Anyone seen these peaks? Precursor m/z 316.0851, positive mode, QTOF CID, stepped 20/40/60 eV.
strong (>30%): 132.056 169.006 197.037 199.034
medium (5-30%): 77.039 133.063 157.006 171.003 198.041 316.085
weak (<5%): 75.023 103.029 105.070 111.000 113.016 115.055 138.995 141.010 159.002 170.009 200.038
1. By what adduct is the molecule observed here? [M+H]+
2. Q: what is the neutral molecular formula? C16H14ClN3O2
3. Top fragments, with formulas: 197.037 C10H10ClO2+; 169.006 C8H6ClO2+; 157.006 C7H6ClO2+; 132.056 C7H6N3+; 77.039 C6H5+
4. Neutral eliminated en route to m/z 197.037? C6H5N3
5. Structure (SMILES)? N#Cc1ccc(NCc2cc(Cl)c3c(c2)OCCCO3)nc1
